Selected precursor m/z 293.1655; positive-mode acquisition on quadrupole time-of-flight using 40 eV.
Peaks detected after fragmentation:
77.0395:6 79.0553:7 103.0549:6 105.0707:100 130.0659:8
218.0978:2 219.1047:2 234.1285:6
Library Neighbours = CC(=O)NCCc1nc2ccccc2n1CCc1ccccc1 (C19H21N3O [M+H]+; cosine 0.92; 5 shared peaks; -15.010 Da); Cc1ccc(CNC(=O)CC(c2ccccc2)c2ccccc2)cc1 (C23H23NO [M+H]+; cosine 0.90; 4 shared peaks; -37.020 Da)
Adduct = [M+H]+
Candidate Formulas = C16H21FN2O2 (-1.7 ppm), C19H20N2O (+2.3 ppm), C11H21F5N2O (+2.8 ppm), C18H25ClO (-4.0 ppm); 16 CHNOPSFCl formulas within 10 ppm
Formula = C19H20N2O
Fragments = 130.0659 C9H8N+; 105.0707 C8H9+; 103.0549 C8H7+; 79.0553 C6H7+; 77.0395 C6H5+
Diagnostic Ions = 130.0659 = indolylmethyl (quinolinium); 77.0395 = phenyl
Groups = amide; benzene ring; indole
Smiles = C(C(=O)N(C)Cc1ccccc1C)c1c[nH]c2ccccc12
